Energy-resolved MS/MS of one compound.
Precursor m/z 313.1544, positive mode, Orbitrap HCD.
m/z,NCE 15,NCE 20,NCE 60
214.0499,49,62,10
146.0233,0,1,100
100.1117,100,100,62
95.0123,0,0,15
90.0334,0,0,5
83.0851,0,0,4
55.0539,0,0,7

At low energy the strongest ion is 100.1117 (C6H14N+), but at high energy 146.0233 (C8H4NO2+) outgrows it.
Adduct	[M+H]+
Formula	C18H20N2O3
Name	N-{2-[(3-methylpiperidin-1-yl)carbonyl]phenyl}furan-2-carboxamide
Smiles	CC1CCCN(C(=O)c2ccccc2NC(=O)c2ccco2)C1
